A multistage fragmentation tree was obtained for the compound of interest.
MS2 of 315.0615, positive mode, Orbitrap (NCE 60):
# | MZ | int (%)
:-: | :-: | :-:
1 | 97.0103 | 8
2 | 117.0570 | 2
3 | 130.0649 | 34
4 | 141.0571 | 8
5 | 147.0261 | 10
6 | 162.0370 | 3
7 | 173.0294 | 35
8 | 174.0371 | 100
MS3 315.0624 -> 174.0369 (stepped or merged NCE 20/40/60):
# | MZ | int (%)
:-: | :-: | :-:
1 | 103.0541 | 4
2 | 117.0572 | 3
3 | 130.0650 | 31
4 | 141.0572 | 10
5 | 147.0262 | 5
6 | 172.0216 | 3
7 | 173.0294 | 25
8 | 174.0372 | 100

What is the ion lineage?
C16H15N2OS2+ -(C6H7NOS)-> C10H8NS+
Question: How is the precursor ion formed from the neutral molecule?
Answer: [M+H]+
Question: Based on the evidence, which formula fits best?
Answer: C16H14N2OS2
Question: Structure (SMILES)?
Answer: O=C(Cc1cccs1)NCc1cccnc1-c1ccsc1
